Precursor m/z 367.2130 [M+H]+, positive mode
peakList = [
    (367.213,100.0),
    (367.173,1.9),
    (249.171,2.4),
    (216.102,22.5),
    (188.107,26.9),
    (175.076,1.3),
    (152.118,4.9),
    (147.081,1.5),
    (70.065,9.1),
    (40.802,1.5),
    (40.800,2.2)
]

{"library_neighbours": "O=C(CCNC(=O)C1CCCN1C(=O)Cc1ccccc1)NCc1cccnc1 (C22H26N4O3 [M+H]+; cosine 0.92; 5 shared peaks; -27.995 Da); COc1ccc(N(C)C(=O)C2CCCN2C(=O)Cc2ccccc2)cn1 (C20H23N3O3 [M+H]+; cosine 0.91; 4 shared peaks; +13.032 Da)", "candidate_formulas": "C21H26N4O2 (+0.4 ppm), C18H35FO2S2 (-1.4 ppm), C16H26F4N4O (+4.0 ppm), C19H31N2O3P (-4.1 ppm); 22 CHNOPSFCl formulas within 5 ppm", "formula": "C21H26N4O2", "smiles": "O=C(C1CCCN1C(=O)Cc1ccccc1)N1CCC(n2ccnc2)CC1", "instrument": "Orbitrap ID-X", "collision_energy": "NCE 20"}
